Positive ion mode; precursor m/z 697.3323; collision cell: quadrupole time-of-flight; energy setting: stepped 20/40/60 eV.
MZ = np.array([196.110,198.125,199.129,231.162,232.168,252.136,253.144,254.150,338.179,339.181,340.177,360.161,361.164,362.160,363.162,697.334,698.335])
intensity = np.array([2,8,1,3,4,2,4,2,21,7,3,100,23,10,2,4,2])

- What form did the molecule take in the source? [2M+Na]+
- Write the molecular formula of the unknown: C18H27NO3S
- Any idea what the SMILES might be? CC(C)S(=O)(=O)C(C)C(=O)N1CCCC(c2ccccc2)CC1
